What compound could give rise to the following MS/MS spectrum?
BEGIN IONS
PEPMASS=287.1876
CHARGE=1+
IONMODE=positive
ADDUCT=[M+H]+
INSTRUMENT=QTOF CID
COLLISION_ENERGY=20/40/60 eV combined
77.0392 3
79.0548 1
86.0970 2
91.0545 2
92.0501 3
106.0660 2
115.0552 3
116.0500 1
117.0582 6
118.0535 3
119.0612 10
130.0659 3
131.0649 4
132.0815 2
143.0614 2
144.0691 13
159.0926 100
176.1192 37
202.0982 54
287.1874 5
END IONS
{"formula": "C16H22N4O", "groups": "urea, benzene ring, pyrazole", "smiles": "Cn1nc(CCNC(=O)NC2CCCC2)c2ccccc21"}
